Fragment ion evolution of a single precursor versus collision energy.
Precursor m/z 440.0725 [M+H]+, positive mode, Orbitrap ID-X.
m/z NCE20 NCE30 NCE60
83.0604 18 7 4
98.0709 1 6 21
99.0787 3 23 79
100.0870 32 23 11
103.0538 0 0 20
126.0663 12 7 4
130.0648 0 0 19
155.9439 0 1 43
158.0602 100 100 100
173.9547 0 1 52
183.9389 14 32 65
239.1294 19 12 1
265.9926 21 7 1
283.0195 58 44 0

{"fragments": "283.0195 C10H12BrN4O+, 239.1294 C14H15N4+, 183.9389 C6H3BrNO+, 155.9439 C5H3BrN+, 130.0648 C9H8N+, 126.0663 C5H8N3O+, 100.0870 C4H10N3+, 99.0787 C4H9N3+", "formula": "C20H18BrN5O2", "smiles": "Cc1ccc2[nH]c(-c3nc(CCN(C)C(=O)c4cncc(Br)c4)no3)cc2c1", "name": "5-BROMO-N-METHYL-N-{2-[5-(5-METHYL-1H-INDOL-2-YL)-1,2,4-OXADIAZOL-3-YL]ETHYL}PYRIDINE-3-CARBOXAMIDE"}
